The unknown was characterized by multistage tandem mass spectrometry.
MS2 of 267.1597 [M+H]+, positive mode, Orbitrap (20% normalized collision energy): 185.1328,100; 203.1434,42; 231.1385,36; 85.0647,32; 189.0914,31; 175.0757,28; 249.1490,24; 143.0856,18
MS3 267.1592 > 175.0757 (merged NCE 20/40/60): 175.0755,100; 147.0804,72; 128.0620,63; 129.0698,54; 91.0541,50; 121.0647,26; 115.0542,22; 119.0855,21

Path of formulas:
C15H23O4+ -(C4H12O2)-> C11H11O2+
1. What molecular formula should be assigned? C15H22O4
2. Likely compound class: Terpene lactones
3. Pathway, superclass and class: Terpenoids / Sesquiterpenoids / Germacrane sesquiterpenoids
4. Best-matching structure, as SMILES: C=C1C(=O)OC2CC(C)=C(C(C)CCCO)C(O)C12
5. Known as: britannilactone
